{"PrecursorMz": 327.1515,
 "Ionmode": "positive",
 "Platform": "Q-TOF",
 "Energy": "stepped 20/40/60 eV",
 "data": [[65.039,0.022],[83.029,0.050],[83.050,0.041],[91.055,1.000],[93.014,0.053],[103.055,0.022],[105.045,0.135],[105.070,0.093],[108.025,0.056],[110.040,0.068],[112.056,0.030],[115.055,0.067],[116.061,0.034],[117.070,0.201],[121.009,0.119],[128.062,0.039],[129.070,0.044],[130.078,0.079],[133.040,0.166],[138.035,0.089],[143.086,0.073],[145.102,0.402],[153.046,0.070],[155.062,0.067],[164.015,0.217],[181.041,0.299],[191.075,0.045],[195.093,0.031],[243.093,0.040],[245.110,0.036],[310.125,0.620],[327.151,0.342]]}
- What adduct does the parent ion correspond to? [M+H]+
- Formula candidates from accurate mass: C13H25Cl2FN4 (+0.6 ppm), C19H19FN2O2 (+3.6 ppm), C11H23FN4O4S (+5.6 ppm), C12H16F2N8O (+8.3 ppm); 43 CHNOPSFCl formulas within 10 ppm
- Which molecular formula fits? C19H19FN2O2
- Can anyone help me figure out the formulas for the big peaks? 310.125 C19H17FNO2+; 181.041 C8H6FN2O2+; 164.015 C8H3FNO2+; 117.070 C9H9+; 91.055 C7H7+
- Determine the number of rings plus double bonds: 11
- Inferred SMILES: NC(=O)c1cc(NC(=O)C(Cc2ccccc2)C2CC2)ccc1F
